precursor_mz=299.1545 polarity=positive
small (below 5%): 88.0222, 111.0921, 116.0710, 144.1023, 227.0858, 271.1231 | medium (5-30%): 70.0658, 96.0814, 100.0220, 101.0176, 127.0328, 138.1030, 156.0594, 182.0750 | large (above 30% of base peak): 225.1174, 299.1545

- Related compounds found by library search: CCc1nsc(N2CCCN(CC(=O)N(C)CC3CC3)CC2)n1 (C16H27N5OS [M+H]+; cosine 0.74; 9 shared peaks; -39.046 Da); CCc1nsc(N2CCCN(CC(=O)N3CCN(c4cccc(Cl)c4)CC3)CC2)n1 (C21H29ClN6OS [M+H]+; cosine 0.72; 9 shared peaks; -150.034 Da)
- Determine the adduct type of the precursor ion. [M+H]+
- So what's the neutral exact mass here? 298.1463
- What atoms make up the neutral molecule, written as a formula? C13H22N4O2S
- Formula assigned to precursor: C13H23N4O2S+
- Total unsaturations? 5
- Write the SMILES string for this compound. CCOC(=O)C(C)N1CCN(c2nc(CC)ns2)CC1
- MS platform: Bruker timsTOF Pro 2
- Which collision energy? stepped 20/40/60 eV
- Collision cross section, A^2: 174.9
